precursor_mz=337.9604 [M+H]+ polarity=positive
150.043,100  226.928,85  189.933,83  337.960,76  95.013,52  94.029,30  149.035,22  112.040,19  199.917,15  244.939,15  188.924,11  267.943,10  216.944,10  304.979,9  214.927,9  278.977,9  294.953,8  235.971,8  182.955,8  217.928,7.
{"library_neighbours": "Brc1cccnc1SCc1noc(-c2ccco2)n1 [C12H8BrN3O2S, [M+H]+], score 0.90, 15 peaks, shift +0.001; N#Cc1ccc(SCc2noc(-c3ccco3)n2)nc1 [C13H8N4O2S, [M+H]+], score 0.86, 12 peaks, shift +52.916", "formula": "C12H8BrN3O2S", "fragments": "199.917 C6H3BrNS+, 189.933 C5H5BrNS+, 188.924 C5H4BrNS+, 150.043 C7H6N2O2+, 149.035 C7H5N2O2+", "rdbe": "10", "name": "5-bromo-2-({[5-(furan-2-yl)-1,2,4-oxadiazol-3-yl]methyl}sulfanyl)pyridine", "smiles": "Brc1ccc(SCc2noc(-c3ccco3)n2)nc1", "instrument": "Bruker timsTOF Pro 2", "collision_energy": "20 eV", "ccs": "161.0"}
